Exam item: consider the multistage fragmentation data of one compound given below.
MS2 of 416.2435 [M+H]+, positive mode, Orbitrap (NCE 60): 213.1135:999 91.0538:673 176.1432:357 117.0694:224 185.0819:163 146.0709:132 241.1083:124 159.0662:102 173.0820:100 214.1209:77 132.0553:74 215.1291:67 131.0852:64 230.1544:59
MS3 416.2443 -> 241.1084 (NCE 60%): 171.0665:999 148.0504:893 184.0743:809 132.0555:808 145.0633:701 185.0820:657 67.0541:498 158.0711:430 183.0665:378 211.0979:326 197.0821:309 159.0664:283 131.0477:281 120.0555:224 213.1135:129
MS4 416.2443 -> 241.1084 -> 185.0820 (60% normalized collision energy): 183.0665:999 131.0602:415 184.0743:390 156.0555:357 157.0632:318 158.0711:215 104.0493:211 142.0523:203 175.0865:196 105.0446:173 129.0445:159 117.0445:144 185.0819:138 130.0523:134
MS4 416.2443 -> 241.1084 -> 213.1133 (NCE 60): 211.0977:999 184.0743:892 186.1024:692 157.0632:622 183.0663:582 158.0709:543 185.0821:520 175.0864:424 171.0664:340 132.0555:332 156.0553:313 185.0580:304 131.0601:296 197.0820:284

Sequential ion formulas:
C25H30N5O+ -(C12H17N)-> C13H13N4O+ -(C3H4O)-> C10H9N4+
C25H30N5O+ -(C12H17N)-> C13H13N4O+ -(CO)-> C12H13N4+
FORMULA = C25H29N5O
SMILES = O=C(C1CCCN(c2cnc3nccnc3c2)C1)N1CCC(Cc2ccccc2)CC1
NAME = 3-(4-BENZYLPIPERIDINE-1-CARBONYL)-1-{PYRIDO[2,3-B]PYRAZIN-7-YL}PIPERIDINE
